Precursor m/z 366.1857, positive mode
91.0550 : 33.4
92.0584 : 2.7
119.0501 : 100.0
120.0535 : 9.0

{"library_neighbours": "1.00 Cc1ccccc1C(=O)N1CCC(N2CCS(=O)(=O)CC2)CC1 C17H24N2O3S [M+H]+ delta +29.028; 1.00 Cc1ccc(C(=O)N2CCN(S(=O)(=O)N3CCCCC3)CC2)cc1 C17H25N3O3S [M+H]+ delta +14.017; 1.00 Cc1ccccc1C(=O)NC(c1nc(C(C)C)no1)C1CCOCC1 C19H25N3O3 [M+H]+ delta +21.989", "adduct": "[M+H]+", "formula": "C18H27N3O3S", "fragments": "119.0501 C8H7O+; 91.0550 C7H7+", "smiles": "Cc1cccc(C(=O)N2CCN(S(=O)(=O)N3CCCCCC3)CC2)c1", "instrument": "Bruker timsTOF Pro 2", "collision_energy": "40 eV", "ccs": "188.1"}
